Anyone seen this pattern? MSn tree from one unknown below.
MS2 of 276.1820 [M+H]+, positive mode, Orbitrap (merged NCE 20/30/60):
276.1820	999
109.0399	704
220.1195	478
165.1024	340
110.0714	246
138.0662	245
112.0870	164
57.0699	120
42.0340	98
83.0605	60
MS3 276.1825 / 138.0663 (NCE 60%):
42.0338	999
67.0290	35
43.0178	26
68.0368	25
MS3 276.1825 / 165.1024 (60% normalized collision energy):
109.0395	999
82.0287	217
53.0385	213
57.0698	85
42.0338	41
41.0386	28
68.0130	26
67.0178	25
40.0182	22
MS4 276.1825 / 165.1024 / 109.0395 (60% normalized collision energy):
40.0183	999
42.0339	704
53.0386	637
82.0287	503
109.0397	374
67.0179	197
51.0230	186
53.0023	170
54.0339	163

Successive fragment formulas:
C14H22N5O+, minus C8H14N2 gives C6H8N3O+
C14H22N5O+, minus C5H9N3 gives C9H13N2O+, minus C4H8 gives C5H5N2O+
Formula: C14H21N5O
Smiles: Cc1c(C(=O)N(C)c2cnn(C)c2)cnn1CC(C)C
